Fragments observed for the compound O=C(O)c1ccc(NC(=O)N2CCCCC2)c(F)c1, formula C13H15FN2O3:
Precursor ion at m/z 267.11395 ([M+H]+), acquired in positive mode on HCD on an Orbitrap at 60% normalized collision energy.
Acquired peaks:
41.03844 [35.2] "C3H5+", 67.05388 [3.2] "C5H7+", 69.06953 [100.0] "C5H9+", 70.06478 [3.4] "C4H8N+", 84.08042 [5.9] "C5H10N+", 86.09606 [72.0] "C5H12N+", 106.02835 [7.7] "C6H4NO+", 112.07533 [10.2] "C6H10NO+", 126.03459 [10.9] "C6H5FNO+", 154.02956 [9.5] "C7H5FNO2+"
